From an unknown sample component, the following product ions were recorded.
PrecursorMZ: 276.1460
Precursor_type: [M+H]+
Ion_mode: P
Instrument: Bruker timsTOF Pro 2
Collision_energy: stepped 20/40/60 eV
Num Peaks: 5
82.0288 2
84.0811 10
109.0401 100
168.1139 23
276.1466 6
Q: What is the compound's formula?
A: C13H17N5O2
Q: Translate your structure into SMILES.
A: Cc1[nH]ncc1C(=O)NC1CCCC1Oc1cn[nH]c1
